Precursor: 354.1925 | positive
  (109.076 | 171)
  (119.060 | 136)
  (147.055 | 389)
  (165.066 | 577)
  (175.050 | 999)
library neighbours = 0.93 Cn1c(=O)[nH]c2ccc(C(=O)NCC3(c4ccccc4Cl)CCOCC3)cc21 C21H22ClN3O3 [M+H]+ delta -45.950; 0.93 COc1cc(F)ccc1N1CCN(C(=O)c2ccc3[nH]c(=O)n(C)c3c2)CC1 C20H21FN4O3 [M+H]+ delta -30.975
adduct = [M+H]+
formula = C19H23N5O2
smiles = CCn1cc(C2CCN(C(=O)c3ccc4[nH]c(=O)n(C)c4c3)CC2)cn1
instrument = Orbitrap ID-X
collision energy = 60% (normalized)
